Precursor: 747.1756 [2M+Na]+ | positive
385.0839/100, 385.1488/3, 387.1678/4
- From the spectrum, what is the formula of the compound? C17H18N2O5S
- Which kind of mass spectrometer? Bruker timsTOF Pro 2
- CE: 20 eV
- CCS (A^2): 264.4
